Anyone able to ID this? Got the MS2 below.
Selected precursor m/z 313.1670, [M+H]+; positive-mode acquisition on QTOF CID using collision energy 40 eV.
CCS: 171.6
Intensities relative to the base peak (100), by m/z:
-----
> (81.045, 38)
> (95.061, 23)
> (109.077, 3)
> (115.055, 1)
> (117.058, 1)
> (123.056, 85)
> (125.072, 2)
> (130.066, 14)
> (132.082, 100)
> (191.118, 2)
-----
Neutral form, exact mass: 312.1586. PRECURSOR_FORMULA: C17H21N4O2+. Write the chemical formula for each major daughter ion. 132.082 C9H10N+; 130.066 C9H8N+; 123.056 C6H7N2O+; 95.061 C5H7N2+; 81.045 C4H5N2+. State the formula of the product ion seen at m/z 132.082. C9H10N+. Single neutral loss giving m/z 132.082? C8H11N3O2. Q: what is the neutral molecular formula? C17H20N4O2. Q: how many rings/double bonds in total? 10. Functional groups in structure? amide; benzene ring; imidazole. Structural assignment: c12ccccc1CN(C(=O)CCc1c[nH]cn1)C(C(=O)NC)C2. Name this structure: (3S)-2-[3-(1H-imidazol-4-yl)propanoyl]-N-methyl-1,2,3,4-tetrahydroisoquinoline-3-carboxamide.
